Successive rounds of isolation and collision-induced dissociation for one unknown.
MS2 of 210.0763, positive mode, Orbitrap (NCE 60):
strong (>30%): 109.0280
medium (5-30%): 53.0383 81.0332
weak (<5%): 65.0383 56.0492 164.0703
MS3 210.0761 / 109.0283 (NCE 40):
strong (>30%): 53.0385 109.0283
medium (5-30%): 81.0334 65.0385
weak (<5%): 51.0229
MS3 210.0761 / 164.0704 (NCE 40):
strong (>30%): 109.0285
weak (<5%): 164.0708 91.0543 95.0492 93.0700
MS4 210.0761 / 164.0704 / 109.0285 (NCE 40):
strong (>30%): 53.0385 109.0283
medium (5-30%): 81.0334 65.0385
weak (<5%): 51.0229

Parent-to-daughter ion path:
C10H12NO4+, minus C4H7NO2 gives C6H5O2+
C10H12NO4+, minus CH2O2 gives C9H10NO2+, minus C3H5N gives C6H5O2+
Question: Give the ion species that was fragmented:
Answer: [M+H]+
Question: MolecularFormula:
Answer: C10H11NO4
Question: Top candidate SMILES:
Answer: Cc1ccoc1C(=O)NC1(C(=O)O)CC1
